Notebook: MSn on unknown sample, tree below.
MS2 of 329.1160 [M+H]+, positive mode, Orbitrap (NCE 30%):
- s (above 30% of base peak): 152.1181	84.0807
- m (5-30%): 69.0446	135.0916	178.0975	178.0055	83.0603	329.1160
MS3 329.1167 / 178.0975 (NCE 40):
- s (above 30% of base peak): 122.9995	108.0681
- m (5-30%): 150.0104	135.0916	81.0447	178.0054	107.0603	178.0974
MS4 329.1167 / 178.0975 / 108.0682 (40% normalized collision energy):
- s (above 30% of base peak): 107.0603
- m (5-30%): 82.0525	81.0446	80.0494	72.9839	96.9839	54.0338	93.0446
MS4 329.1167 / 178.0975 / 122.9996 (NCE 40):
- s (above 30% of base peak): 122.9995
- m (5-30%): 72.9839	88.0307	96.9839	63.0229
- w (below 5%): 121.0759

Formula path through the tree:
C17H18ClN4O+, minus C8H6ClN gives C9H12N3O+, minus C3H4NO gives C6H8N2+
Provide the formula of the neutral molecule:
C17H17ClN4O
SMILES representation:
O=C(c1cc2cc(Cl)ccc2[nH]1)N1CCCCC1c1ncc[nH]1
